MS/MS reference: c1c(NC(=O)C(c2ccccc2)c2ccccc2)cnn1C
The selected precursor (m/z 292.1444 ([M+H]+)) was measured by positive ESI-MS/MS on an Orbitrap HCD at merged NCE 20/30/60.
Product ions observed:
strong (>30%): 152.0621 165.0700 [C13H9+] 167.0856 [C13H11+] 186.1026 [C11H12N3+] 292.1445 [C18H18N3O+]
medium (5-30%): 96.0556 [C4H6N3+] 98.0712 [C4H8N3+] 108.0556 [C5H6N3+] 166.0779 [C13H10+] 171.0918 214.0976 [C12H12N3O+]
weak (<5%): 136.0506 [C6H6N3O+]
